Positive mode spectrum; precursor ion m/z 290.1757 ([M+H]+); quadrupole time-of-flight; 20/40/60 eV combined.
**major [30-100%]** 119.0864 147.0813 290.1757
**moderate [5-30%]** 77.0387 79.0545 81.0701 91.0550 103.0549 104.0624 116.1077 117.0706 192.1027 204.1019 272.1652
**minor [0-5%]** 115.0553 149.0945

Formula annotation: C17H23NO3. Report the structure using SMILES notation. Cc1cc2c(cc1C)OC(C(=O)NCCC1CCCO1)C2.
